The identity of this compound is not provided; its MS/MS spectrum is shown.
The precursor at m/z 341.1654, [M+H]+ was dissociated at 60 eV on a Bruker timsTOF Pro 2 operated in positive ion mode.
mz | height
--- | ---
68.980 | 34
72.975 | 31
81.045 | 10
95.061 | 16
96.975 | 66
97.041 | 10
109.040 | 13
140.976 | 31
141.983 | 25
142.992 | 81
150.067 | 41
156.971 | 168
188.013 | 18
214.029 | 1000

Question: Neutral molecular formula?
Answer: C15H24N4O3S
Question: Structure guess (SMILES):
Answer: CC(C)CC1CCN(C(=O)c2cc3n(n2)CCN(C)S3(=O)=O)C1
